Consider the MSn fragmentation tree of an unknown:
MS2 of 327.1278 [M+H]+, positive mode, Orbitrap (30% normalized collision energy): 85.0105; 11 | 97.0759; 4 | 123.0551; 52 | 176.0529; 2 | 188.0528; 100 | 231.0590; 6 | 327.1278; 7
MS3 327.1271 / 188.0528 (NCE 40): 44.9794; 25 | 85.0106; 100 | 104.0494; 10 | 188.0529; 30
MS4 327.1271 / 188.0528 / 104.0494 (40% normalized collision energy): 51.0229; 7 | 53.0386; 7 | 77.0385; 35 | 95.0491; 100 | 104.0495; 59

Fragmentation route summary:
C17H19N4OS+, minus C6H9N3O gives C11H10NS+
Deduce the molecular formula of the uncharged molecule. C17H18N4OS
Resolved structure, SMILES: Cc1cc(C(=O)NCCc2csc(-c3ccccc3)n2)n(C)n1
